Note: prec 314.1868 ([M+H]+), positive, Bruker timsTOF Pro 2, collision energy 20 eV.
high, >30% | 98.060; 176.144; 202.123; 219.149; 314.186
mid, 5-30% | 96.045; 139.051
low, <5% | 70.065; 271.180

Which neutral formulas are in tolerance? C18H23N3O2 (+1.6 ppm), C15H27ClF3N (+3.5 ppm), C12H25F2N3O4 (-5.7 ppm); 26 CHNOPSFCl formulas within 10 ppm
What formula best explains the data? C18H23N3O2
State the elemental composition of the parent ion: C18H24N3O2+
Diagnostic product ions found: 70.065 = pyrrolinium (proline/pyrrolidine immonium)
Which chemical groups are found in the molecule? urea; benzene ring; pyrrolidine
Annotated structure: C1CCC(CCc2ccccc2)N1C(=O)NCc1ncoc1C
Proposed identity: N-[(5-methyl-1,3-oxazol-4-yl)methyl]-2-(2-phenylethyl)pyrrolidine-1-carboxamide
